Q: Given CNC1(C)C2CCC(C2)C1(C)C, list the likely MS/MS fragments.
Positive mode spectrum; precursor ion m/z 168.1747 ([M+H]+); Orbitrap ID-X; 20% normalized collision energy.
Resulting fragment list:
ProductMz	I	ion
81.0695	100	C6H9+
137.1322	94	C10H17+
168.1745	6	C11H22N+
95.0851	5	C7H11+
